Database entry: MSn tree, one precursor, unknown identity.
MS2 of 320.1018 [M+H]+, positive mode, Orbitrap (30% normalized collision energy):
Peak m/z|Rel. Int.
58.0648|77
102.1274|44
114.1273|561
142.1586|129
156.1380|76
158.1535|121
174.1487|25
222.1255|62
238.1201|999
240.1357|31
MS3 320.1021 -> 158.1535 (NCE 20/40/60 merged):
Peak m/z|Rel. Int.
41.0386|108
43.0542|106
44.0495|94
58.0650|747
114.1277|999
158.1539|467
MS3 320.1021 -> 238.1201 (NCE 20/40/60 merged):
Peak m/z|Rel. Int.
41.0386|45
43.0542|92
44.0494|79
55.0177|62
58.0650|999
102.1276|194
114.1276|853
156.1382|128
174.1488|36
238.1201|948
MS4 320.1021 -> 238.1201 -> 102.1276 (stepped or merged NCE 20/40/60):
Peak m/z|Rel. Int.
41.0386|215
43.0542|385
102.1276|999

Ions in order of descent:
C9H24NO7P2+ -(H4O6P2)-> C9H20NO+
C9H24NO7P2+ -(H3O3P)-> C9H21NO4P+ -(C3H5O4P)-> C6H16N+
1. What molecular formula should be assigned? C9H23NO7P2
2. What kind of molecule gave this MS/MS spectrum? Bisphosphonates
3. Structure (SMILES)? CCCCCN(C)CCC(O)(P(=O)(O)O)P(=O)(O)O
4. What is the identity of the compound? Ibandronic Acid
